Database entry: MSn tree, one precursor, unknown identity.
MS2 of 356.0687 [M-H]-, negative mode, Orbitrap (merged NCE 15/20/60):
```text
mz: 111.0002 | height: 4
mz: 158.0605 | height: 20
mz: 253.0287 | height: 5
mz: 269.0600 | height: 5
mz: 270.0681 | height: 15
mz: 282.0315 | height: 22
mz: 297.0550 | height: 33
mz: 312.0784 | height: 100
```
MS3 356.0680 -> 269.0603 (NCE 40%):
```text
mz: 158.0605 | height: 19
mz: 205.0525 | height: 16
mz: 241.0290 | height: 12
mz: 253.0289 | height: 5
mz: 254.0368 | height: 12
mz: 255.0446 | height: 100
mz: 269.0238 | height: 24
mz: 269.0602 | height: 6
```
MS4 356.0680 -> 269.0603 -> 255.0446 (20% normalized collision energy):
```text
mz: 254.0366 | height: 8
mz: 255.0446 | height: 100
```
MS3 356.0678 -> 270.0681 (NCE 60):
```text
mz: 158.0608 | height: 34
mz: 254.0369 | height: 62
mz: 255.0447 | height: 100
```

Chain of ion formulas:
C19H15ClNO4- -(C3H2O3)-> C16H13ClNO-
Best-fit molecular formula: C19H16ClNO4
How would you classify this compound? Indoles and derivatives / Benzoylindoles
Identify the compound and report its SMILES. COc1ccc2c(c1)c(CC(=O)O)c(C)n2C(=O)c1ccc(Cl)cc1
Annotated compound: indomethacin
Which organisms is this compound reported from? Penicillium purpurogenum, Penicillium chrysogenum
